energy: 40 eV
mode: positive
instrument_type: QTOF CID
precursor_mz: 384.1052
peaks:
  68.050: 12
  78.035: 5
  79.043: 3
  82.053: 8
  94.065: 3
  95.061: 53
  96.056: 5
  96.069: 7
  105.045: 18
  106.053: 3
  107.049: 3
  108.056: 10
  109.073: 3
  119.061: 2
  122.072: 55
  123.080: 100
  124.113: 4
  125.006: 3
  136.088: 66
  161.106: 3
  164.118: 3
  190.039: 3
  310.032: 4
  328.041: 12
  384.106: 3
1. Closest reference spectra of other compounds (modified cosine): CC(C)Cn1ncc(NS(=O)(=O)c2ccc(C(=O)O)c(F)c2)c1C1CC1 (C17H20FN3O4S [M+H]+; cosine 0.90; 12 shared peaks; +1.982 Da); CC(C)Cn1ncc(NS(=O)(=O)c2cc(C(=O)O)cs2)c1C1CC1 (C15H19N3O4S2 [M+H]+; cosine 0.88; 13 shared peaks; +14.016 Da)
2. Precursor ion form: [M+H]+
3. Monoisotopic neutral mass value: 383.0973
4. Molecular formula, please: C16H21N3O4S2
5. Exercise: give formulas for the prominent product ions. 136.088 C7H10N3+, 122.072 C6H8N3+, 105.045 C6H5N2+
6. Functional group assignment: carboxylic acid; sulfonamide; thiophene; pyrazole
7. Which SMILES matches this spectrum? C1CC1c1c(NS(=O)(=O)c2cc(C)c(C(=O)O)s2)cnn1CC(C)C
8. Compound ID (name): 5-{[5-cyclopropyl-1-(2-methylpropyl)-1H-pyrazol-4-yl]sulfamoyl}-3-methylthiophene-2-carboxylic acid
